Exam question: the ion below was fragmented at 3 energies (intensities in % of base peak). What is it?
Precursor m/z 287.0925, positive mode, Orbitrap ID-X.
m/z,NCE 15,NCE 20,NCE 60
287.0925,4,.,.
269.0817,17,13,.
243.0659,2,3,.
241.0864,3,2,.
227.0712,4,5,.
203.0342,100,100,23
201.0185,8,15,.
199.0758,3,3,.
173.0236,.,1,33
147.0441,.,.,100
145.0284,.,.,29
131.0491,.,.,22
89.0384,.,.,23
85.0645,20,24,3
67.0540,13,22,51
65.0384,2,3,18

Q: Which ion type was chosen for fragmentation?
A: [M+H]+
Q: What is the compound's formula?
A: C16H14O5
Q: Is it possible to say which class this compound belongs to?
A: Coumarins and derivatives / Furanocoumarins
Q: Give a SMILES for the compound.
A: CC1(C)OC1COc1c2occc2cc2ccc(=O)oc12
Q: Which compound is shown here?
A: Heraclenin
